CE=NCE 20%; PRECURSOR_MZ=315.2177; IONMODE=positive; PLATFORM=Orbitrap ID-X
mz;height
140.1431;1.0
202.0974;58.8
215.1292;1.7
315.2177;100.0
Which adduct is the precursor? [M+H]+. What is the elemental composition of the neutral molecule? C18H26N4O. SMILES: Cc1ccn2cc(C(=O)NCCN(C)C3CCCCC3)nc2c1. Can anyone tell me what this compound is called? N-{2-[cyclohexyl(methyl)amino]ethyl}-7-methylimidazo[1,2-a]pyridine-2-carboxamide.
